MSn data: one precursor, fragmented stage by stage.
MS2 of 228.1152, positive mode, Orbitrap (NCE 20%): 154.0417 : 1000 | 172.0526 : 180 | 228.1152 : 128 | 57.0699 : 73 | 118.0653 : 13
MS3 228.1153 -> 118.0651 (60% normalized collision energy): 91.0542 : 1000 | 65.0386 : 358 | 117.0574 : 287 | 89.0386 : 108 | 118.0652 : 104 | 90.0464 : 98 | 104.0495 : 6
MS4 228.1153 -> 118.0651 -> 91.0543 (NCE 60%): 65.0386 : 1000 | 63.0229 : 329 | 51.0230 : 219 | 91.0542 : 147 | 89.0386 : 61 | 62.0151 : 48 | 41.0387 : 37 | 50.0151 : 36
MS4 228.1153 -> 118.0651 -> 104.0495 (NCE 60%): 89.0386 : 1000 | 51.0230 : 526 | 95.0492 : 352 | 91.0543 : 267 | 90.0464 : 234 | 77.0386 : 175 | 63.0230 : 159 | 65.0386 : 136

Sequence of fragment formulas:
C12H19ClNO+ -(C4H11ClO)-> C8H8N+ -(CHN)-> C7H7+
C12H19ClNO+ -(C4H11ClO)-> C8H8N+ -(CH2)-> C7H6N+
Q: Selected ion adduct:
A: [M+H]+
Q: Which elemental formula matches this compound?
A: C12H18ClNO
Q: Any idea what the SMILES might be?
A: CC(C)(C)NCC(O)c1ccccc1Cl
Q: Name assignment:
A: 2-(tert-butylamino)-1-(2-chlorophenyl)ethanol
